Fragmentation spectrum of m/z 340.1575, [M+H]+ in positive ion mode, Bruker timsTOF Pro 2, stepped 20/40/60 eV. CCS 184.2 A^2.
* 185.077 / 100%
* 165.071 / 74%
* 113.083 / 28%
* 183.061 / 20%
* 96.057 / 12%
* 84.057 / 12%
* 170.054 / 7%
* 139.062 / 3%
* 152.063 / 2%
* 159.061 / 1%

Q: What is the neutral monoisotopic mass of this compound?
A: 339.1495
Q: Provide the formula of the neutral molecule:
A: C18H18FN5O
Q: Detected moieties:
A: urea; benzene ring; aryl fluoride
Q: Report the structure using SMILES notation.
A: Cn1ncnc1CNC(=O)NC(c1ccccc1)c1cccc(F)c1
